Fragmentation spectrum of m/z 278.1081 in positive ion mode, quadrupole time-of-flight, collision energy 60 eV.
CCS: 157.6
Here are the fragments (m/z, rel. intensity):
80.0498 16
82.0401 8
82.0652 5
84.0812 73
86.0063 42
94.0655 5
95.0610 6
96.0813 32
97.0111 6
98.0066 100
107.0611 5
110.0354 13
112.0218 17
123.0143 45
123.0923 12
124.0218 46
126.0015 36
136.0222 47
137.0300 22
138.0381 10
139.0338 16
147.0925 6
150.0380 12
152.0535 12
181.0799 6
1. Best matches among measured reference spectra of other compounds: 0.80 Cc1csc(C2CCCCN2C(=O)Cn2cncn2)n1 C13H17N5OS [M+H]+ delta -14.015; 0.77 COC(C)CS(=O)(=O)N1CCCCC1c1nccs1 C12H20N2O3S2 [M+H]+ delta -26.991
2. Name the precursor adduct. [M+H]+
3. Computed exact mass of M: 277.0997
4. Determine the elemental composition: C12H15N5OS
5. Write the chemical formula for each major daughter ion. 136.0222 C7H6NS+, 98.0066 C4H4NS+, 84.0812 C5H10N+
6. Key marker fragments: 84.0812 = tetrahydropyridinium (piperidine type)
7. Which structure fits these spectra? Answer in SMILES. O=C(Cn1cncn1)N1CCCCC1c1nccs1
